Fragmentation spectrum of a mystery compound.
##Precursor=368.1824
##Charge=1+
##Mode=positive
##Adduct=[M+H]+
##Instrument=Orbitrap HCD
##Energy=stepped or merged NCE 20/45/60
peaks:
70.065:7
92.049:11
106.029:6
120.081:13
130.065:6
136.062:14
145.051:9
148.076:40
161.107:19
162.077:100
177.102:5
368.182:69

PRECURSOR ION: C18H22N7O2+
FRAGMENTS: 162.077 C7H8N5+, 161.107 C10H13N2+, 148.076 C9H10NO+, 145.051 C7H5N4+, 136.062 C5H6N5+, 120.081 C8H10N+, 92.049 C6H6N+, 70.065 C4H8N+
FORMULA: C18H21N7O2
SMILES: CC(C(=O)N(C)C1CCOC1c1cccnc1)n1cnc2c(N)ncnc21
